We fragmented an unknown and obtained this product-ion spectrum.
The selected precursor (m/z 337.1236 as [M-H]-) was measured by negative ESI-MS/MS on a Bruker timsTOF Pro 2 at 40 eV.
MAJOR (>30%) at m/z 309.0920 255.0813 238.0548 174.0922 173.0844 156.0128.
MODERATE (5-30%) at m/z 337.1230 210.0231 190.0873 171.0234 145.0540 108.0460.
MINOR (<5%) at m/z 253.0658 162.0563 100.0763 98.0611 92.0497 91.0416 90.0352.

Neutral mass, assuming [M-H]-: 337.1236 + 1.0073 = 338.1309 Da.
Accurate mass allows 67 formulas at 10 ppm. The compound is C16H22N2O4S (+2.5 ppm, 7 rings plus double bonds).
Here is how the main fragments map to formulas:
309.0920 C14H17N2O4S-, loss of ethylene (C2H4)
238.0548 C11H12NO3S-, loss of C5H9NO
174.0922 C11H12NO-, loss of C5H9NO3S
173.0844 C11H11NO-, loss of C5H10NO3S
156.0128 C6H6NO2S-, loss of C10H15NO2
Pretty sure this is N-{3-[(3-hydroxypiperidin-1-yl)sulfonyl]phenyl}cyclobutanecarboxamide, C16H22N2O4S, SMILES O=C(Nc1cccc(S(=O)(=O)N2CCCC(O)C2)c1)C1CCC1.
